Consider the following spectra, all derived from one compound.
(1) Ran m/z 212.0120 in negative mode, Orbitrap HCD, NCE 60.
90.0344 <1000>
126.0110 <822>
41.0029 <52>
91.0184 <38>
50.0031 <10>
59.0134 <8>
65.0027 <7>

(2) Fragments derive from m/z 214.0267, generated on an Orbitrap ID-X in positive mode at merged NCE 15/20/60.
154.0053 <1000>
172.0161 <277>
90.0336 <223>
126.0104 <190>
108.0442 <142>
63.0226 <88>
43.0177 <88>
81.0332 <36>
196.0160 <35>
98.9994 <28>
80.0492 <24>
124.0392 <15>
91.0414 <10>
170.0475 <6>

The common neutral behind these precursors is 213.0193 from 212.0120 as [M-H]-, 213.0194 from 214.0267 as [M+H]+.
So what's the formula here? C9H8ClNO3. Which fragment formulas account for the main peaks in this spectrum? from the [M+H]+ precursor, 172.0161 C7H7ClNO2+, 154.0053 C7H5ClNO+, 126.0104 C6H5ClN+, 108.0442 C6H6NO+, 90.0336 C6H4N+. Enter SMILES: CC(=O)Nc1c(Cl)cccc1C(=O)O.
